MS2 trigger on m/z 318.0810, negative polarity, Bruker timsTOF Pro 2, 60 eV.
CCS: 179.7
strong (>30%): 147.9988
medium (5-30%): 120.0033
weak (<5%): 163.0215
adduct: [M-H]-
candidate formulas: C16H17NO4S (+1.4 ppm), C11H15ClF5N3 (+2.5 ppm), C11H24Cl2NO3P (+3.7 ppm), C11H17F4NO3S (+5.5 ppm), C13H19Cl2N3O2 (+8.9 ppm); 57 CHNOPSFCl formulas within 10 ppm
formula: C16H17NO4S
groups: ester; amide; methoxy; benzene ring; thiophene
smiles: COC(=O)CC1(NC(=O)c2cc3ccc(OC)cc3s2)CC1
name: methyl 2-[1-(6-methoxy-1-benzothiophene-2-amido)cyclopropyl]acetate
